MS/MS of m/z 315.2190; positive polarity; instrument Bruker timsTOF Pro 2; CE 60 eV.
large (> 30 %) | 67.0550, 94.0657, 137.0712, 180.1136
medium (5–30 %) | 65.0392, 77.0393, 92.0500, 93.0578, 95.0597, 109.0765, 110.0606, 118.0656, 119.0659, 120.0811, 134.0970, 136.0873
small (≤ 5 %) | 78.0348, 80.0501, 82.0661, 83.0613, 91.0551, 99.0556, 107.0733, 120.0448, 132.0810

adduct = [M+H]+
formula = C18H26N4O
smiles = CCN(CCNC(=O)N1CCC(C#N)CC1)c1ccccc1C
